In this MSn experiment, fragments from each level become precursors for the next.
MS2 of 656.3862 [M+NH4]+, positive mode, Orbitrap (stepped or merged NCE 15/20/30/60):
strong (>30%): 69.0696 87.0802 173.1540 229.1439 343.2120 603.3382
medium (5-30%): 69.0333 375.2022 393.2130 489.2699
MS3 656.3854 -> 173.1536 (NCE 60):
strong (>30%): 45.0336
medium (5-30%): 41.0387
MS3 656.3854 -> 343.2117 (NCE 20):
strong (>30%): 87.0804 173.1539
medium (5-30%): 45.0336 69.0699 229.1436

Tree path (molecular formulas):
C30H58NO14+ -(C20H37NO12)-> C10H21O2+
C30H58NO14+ -(C12H27NO8)-> C18H31O6+
1. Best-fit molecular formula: C30H54O14
2. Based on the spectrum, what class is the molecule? Depsipeptides
3. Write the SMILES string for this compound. CCC(C)C(O)C(=O)OC(C(=O)OC(C(=O)OC(C(=O)OCC(O)C(O)C(O)C(O)CO)C(C)CC)C(C)CC)C(C)CC
